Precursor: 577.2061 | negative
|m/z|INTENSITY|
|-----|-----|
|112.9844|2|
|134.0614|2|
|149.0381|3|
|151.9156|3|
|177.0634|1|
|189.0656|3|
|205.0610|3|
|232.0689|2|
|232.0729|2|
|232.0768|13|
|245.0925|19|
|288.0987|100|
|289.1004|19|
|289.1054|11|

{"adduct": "[2M-H]-", "formula": "C14H15N3O4", "smiles": "CC1Oc2ccc(NC(=O)C3CCC(=O)N3)cc2NC1=O", "instrument": "Bruker timsTOF Pro 2", "collision_energy": "20/40/60 eV combined", "ccs": "231.9"}
